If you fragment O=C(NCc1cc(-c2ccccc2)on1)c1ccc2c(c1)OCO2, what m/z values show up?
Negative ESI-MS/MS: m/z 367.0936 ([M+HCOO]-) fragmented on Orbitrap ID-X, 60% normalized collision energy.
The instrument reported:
44.998/1000 "CHO2-";
102.034/79 "C7H4N-";
144.045/269
